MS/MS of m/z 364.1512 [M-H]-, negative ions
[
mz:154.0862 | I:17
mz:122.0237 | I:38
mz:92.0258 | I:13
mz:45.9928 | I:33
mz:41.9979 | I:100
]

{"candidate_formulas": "C17H23N3O6 (-0.6 ppm), C18H27N3OS2 (-3.0 ppm), C14H24FN3O7 (-3.7 ppm), C17H26ClF2NO3 (+4.2 ppm); 34 CHNOPSFCl formulas within 5 ppm", "formula": "C17H23N3O6", "fragments": "45.9928 NO2-, 41.9979 CNO-", "diagnostic_ions": "41.9979 = cyanate", "smiles": "COC(=O)C(CC(C)C)NC(=O)CCNC(=O)c1ccc([N+](=O)[O-])cc1", "instrument": "Orbitrap ID-X", "collision_energy": "NCE 60%"}
